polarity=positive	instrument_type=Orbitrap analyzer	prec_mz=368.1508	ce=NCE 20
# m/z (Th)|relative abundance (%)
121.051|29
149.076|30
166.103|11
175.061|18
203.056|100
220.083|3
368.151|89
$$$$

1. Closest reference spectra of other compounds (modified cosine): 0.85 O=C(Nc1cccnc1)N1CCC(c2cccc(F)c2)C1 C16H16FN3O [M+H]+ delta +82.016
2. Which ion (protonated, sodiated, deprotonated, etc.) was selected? [M+H]+
3. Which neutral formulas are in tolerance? C18H22FNO6 (+1.1 ppm), C12H26N5O4PS (-2.1 ppm), C19H18FN5O2 (-2.5 ppm), C12H23F2N7S2 (+2.9 ppm), C11H25ClF3N5OS (+4.0 ppm); 39 CHNOPSFCl formulas within 5 ppm
4. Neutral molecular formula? C19H18FN5O2
5. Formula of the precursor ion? C19H19FN5O2+
6. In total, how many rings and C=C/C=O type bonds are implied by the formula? 13
7. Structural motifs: amide; benzene ring; pyrrolidine; pyrimidine; aryl fluoride
8. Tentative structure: O=C(CCc1nc(-c2ncccn2)no1)N1CCCC1c1cccc(F)c1
